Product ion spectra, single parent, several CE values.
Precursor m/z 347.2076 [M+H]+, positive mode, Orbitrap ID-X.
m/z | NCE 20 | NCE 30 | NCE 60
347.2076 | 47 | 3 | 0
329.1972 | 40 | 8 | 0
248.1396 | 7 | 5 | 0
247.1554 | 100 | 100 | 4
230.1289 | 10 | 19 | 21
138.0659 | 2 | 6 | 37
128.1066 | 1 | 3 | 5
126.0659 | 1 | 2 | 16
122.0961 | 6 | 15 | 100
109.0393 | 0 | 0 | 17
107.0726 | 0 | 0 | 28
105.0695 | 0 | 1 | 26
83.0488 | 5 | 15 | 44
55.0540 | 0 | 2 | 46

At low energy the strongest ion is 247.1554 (C13H19N4O+), but at high energy 122.0961 (C8H12N+) outgrows it.
1. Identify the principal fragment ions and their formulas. 329.1972 C18H25N4O2+, 247.1554 C13H19N4O+, 230.1289 C13H16N3O+, 138.0659 C6H8N3O+, 126.0659 C5H8N3O+, 122.0961 C8H12N+, 109.0393 C5H5N2O+, 107.0726 C7H9N+
2. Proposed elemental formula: C18H26N4O3
3. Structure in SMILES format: COc1ccnc(NCC23CC(NC(=O)C4CC4C)(C2)C(C)(C)O3)n1
